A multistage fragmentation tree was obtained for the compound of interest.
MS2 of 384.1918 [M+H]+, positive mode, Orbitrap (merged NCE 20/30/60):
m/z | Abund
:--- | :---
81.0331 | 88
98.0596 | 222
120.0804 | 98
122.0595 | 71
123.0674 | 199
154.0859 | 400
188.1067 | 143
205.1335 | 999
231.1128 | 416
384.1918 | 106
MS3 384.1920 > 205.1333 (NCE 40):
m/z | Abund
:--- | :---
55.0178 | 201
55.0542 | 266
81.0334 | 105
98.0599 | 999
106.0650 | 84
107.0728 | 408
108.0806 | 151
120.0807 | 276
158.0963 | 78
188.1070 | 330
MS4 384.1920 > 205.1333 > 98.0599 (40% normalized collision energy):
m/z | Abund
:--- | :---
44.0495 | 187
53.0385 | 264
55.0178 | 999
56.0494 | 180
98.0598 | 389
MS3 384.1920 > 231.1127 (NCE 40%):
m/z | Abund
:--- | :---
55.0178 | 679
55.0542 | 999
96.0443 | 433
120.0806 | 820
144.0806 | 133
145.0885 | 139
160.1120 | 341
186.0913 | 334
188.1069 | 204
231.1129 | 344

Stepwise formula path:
C21H26N3O4+ -(C9H9NO3)-> C12H17N2O+ -(C7H9N)-> C5H8NO+
C21H26N3O4+ -(C8H11NO2)-> C13H15N2O2+
{"formula": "C21H25N3O4", "smiles": "N1(c2ccc(C)cc2)CC(CNC(=O)Nc2ccc(OC)c(OC)c2)CC1=O"}
